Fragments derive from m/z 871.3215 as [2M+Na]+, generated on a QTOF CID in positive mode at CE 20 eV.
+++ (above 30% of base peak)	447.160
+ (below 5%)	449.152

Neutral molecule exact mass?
424.1681
Proposed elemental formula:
C21H24N6O2S
